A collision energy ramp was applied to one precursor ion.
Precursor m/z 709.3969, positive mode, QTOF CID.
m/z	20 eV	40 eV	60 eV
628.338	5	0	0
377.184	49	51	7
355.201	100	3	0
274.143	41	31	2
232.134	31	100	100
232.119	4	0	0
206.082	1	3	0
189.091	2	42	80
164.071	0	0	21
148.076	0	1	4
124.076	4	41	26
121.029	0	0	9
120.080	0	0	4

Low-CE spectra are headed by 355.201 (C21H27N2O3+); high-CE spectra are headed by 232.134 (C14H18NO2+).
{"adduct": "[2M+H]+", "fragments": "355.201 C21H27N2O3+, 274.143 C16H20NO3+, 232.134 C14H18NO2+, 189.091 C12H13O2+, 164.071 C9H10NO2+, 124.076 C7H10NO+", "formula": "C21H26N2O3", "smiles": "Cn1cccc1C1COCCN1C(=O)c1cccc(OC2CCCC2)c1"}
